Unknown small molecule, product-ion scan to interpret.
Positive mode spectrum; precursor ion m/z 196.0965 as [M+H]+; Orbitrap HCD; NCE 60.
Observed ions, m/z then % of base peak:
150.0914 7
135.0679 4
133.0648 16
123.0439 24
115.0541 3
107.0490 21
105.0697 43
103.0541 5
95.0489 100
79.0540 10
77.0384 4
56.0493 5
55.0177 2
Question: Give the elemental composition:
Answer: C10H13NO3
Question: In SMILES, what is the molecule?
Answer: CC(N)(Cc1ccc(O)cc1)C(=O)O
Question: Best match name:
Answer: Metyrosine
